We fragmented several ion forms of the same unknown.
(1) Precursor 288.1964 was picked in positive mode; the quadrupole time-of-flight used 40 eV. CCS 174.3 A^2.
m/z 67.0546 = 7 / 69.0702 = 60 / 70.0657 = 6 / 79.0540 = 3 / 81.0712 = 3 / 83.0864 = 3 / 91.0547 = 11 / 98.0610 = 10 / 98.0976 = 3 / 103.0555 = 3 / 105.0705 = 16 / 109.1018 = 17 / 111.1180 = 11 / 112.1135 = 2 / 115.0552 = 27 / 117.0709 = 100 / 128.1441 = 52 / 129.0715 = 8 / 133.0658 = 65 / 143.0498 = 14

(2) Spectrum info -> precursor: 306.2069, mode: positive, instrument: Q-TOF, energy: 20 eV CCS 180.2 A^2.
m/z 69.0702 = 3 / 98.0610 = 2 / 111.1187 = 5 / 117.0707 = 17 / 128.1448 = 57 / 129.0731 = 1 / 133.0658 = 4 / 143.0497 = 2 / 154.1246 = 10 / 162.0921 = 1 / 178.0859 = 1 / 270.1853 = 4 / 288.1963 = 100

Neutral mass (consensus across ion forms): 305.1997 from 288.1964 as [M+H-H2O]+; 305.1996 from 306.2069 as [M+H]+
Formula	C18H27NO3
Fragments	from the [M+H]+ precursor, 288.1963 C18H26NO2+, 154.1246 C9H16NO+, 128.1448 C8H18N+, 117.0707 C9H9+, 111.1187 C8H15+
Name	2-hydroxy-N-(2-hydroxy-2,5-dimethylhexyl)-2,3-dihydro-1H-indene-2-carboxamide
Smiles	CC(C)CCC(C)(O)CNC(=O)C1(O)Cc2ccccc2C1
